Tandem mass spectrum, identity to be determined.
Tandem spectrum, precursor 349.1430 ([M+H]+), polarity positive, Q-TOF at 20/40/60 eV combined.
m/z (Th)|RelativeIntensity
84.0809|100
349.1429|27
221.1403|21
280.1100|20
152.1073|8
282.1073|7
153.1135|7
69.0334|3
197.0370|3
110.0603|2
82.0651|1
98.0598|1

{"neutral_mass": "348.1353", "precursor_ion": "C17H22ClN4O2+", "fragments": "280.1100 C15H19ClNO2+, 221.1403 C11H17N4O+, 153.1135 C7H13N4+, 152.1073 C9H14NO+, 84.0809 C5H10N+", "diagnostic_ions": "84.0809 = tetrahydropyridinium (piperidine type)", "formula": "C17H21ClN4O2", "rdbe": "9", "groups": "amide; benzene ring; piperidine; aryl chloride", "smiles": "O=C(CCCOc1ccccc1Cl)N1CCCC(n2cncn2)C1"}
